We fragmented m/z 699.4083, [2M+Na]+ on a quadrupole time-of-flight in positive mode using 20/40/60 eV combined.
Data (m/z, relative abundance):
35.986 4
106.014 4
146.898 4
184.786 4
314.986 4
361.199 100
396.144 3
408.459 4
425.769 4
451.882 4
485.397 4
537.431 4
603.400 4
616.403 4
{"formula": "C20H26N4O"}
